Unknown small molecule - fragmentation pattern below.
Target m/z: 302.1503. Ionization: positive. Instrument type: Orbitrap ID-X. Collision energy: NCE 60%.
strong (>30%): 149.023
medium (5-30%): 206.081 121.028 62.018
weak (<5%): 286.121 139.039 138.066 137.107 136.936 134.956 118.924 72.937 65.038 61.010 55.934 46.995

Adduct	[M+H]+
Formula	C16H19N3O3
Smiles	Cc1cc(C)n(CC(C)NC(=O)c2ccc3c(c2)OCO3)n1
Name	N-[2-(3,5-dimethyl-1H-pyrazol-1-yl)-1-methylethyl]-1,3-benzodioxole-5-carboxamide
